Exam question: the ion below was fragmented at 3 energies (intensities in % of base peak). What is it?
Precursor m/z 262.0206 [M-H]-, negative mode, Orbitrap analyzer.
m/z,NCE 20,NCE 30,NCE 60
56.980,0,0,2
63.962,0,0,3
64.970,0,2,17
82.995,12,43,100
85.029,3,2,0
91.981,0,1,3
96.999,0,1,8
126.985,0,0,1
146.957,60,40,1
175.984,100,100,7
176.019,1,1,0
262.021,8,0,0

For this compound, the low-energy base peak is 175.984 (C5H6NO2S2-) and the high-energy base peak is 82.995 (C4H3S-).
Write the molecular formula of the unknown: C9H13NO4S2. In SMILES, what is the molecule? N(C)(C(C)(C)C(=O)O)S(=O)(=O)c1cccs1.
